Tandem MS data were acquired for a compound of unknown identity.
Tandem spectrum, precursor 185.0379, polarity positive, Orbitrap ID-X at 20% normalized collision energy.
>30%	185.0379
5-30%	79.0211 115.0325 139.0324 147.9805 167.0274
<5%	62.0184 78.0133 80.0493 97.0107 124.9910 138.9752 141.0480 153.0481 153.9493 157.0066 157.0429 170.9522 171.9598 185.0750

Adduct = [M+H]+
Neutral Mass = 184.0306
Precursor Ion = C7H9N2O2S+
Fragments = 167.0274 C7H7N2OS+, 139.0324 C6H7N2S+, 115.0325 C4H7N2S+
Neutral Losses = H2O (water) to 167.0274, CH2O2 (formic acid (or H2O + CO)) to 139.0324
Formula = C7H8N2O2S
Rdbe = 5
Groups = carboxylic acid; thiazole
Smiles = Nc1nc(C2CC2)c(C(=O)O)s1
Name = 2-amino-4-cyclopropyl-1,3-thiazole-5-carboxylic acid
